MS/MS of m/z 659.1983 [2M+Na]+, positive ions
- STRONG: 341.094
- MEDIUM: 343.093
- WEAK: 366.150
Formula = C16H18N2O3S
Instrument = Bruker timsTOF Pro 2
Collision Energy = stepped 20/40/60 eV
Ccs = 252.8
